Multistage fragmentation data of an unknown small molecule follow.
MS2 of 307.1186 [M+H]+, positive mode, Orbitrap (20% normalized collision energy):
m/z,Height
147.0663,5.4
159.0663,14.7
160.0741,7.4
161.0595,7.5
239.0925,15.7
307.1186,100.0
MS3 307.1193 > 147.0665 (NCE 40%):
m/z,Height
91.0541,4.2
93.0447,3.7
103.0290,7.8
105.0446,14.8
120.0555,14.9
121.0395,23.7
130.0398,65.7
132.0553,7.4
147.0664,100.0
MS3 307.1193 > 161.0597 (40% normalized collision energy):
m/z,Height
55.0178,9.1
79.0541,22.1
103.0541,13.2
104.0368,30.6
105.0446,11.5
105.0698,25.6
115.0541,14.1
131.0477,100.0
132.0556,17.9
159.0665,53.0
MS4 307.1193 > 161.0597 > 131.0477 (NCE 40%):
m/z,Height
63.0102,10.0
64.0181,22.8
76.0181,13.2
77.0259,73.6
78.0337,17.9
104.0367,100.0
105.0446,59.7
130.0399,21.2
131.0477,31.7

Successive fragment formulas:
C17H15N4O2+ -(C10H8O2)-> C7H7N4+
C17H15N4O2+ -(C7H6N4)-> C10H9O2+
1. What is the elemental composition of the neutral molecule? C17H14N4O2
2. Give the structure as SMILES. c1coc(C(CNc2ncnc3cnccc23)c2ccco2)c1
